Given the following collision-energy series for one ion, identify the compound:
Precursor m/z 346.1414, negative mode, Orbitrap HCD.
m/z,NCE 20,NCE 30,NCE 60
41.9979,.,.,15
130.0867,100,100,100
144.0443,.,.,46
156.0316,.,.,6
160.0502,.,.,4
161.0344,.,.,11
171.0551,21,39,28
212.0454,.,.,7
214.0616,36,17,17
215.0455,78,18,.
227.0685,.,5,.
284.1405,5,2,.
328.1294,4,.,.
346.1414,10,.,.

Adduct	[M-H]-
Fragments	215.0455 C11H7N2O3-, 214.0616 C11H8N3O2-, 130.0867 C6H12NO2-, 41.9979 CNO-
Formula	C17H21N3O5
Class	Organic acids and derivatives / Carboxylic acids and derivatives
Smiles	CCC(C)C(NC(=O)C(C)n1c(=O)[nH]c2ccccc2c1=O)C(=O)O
Name	EiM07-17663
